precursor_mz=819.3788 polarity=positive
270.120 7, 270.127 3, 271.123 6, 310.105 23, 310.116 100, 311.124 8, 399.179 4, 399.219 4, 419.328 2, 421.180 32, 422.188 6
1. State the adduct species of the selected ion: [2M+Na]+
2. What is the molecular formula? C21H26N4O4
3. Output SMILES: Cc1nn(C(C)C)cc1C(=O)Nc1cccc(C(=O)N2CCCCC2C(=O)O)c1
4. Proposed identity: 1-{3-[3-methyl-1-(propan-2-yl)-1H-pyrazole-4-amido]benzoyl}piperidine-2-carboxylic acid
5. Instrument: Bruker timsTOF Pro 2
6. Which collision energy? 60 eV
7. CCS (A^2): 292.0
